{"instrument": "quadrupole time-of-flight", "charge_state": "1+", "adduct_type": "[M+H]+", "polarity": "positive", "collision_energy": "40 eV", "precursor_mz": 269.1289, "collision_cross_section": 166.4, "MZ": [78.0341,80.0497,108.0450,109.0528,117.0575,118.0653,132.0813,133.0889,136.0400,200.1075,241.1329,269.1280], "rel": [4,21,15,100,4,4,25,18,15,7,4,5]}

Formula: C16H16N2O2
Name: 1-methyl-4-(4-methyl-2,3-dihydro-1H-indole-1-carbonyl)-1,2-dihydropyridin-2-one
Smiles: Cc1cccc2c1CCN2C(=O)c1ccn(C)c(=O)c1
